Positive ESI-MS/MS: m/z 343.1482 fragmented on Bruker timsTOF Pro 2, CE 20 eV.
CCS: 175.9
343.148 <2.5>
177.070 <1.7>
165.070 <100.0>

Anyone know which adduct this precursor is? [M+H]+
Candidate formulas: C17H16F2N6 (+1.4 ppm), C19H22N2O2S (+2.1 ppm), C11H26N4O4S2 (+4.0 ppm), C11H20F6N2O3 (+9.1 ppm), C9H17F3N8O3 (+9.8 ppm); 66 CHNOPSFCl formulas within 10 ppm
Based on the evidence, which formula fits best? C19H22N2O2S
Give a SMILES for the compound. CCS(=O)(=O)N1CCN(C2c3ccccc3-c3ccccc32)CC1
